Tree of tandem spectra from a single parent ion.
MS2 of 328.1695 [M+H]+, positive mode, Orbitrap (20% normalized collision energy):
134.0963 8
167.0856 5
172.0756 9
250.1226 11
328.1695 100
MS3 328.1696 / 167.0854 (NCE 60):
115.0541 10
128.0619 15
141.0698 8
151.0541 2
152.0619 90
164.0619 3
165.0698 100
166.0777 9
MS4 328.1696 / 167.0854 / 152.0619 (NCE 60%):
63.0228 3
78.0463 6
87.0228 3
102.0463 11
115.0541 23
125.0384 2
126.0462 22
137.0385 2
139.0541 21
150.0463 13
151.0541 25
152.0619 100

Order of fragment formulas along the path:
C23H22NO+, minus C10H11NO gives C13H11+, minus CH3 gives C12H8+
Molecular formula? C23H21NO
Give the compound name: 1-(diphenylacetyl)-1,2,3,4-tetrahydroquinoline
Identify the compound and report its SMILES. O=C(C(c1ccccc1)c1ccccc1)N1CCCc2ccccc21
